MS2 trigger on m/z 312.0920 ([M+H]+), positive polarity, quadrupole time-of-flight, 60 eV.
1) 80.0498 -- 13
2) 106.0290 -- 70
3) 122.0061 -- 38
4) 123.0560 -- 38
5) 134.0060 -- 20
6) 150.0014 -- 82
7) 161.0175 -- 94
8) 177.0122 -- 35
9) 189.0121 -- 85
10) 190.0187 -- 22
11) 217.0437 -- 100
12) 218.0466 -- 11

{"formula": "C15H13N5OS", "fragments": "217.0437 C11H9N2OS+; 189.0121 C9H5N2OS+; 177.0122 C8H5N2OS+; 161.0175 C8H5N2S+; 134.0060 C7H4NS+", "smiles": "Nc1nccnc1C(=O)Nc1ccc2nc(C3CC3)sc2c1", "name": "3-amino-N-(2-cyclopropyl-1,3-benzothiazol-6-yl)pyrazine-2-carboxamide"}
